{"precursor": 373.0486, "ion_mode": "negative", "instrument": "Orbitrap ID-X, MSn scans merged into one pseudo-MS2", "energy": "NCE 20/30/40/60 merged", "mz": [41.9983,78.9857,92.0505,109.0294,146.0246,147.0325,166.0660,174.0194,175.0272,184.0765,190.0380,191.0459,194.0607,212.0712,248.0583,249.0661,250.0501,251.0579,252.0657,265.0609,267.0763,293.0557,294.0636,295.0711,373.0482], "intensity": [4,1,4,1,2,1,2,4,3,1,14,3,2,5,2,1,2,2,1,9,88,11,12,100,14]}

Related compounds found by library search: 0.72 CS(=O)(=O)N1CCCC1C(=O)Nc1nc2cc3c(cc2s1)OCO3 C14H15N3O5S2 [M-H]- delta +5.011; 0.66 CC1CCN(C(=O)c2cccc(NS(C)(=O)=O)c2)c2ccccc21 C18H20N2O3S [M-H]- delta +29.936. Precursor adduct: [M-H]-. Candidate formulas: C10H17ClFN4O6P (+0.1 ppm), C11H15N6O5PS (-0.9 ppm), C18H7FN6O3 (-1.3 ppm), C17H14N2O6S (-3.7 ppm), C13H10F4N6OS (-3.8 ppm); 96 CHNOPSFCl formulas within 5 ppm. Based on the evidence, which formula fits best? C17H14N2O6S. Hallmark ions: 41.9983 = cyanate. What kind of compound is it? Benzopyrans / 1-benzopyrans. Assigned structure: S(C)(=O)(=O)Nc1cc2occ(NC=O)c(=O)c2cc1Oc1ccccc1. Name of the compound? Iguratimod.
